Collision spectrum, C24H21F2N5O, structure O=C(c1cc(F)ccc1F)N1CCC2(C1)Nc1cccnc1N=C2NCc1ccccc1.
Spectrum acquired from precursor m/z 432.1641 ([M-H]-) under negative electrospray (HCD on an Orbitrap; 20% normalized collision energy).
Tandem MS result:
432.1646 (100, C24H20F2N5O-), 261.1140 (11, C16H13N4-), 364.0838 (9), 325.0890 (4), 170.0414 (4, C11H5FN-), 327.1071 (3, C17H13F2N4O-)
